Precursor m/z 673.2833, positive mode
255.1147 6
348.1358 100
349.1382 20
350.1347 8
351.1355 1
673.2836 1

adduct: [2M+Na]+
formula: C15H23N3O3S
instrument: Bruker timsTOF Pro 2
collision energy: stepped 20/40/60 eV
ccs: 250.4
